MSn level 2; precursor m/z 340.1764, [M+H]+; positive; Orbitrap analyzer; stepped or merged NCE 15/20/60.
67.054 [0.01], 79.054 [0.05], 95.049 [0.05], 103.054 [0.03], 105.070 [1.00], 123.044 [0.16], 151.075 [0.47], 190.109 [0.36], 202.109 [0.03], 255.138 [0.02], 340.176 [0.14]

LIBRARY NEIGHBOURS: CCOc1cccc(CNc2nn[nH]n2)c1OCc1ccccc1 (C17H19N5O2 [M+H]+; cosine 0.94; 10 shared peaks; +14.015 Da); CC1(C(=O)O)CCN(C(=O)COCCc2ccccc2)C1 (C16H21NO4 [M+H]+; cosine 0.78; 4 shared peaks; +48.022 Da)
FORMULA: C18H21N5O2
SMILES: CCOc1cccc(CNc2nn[nH]n2)c1OCc1ccc(C)cc1
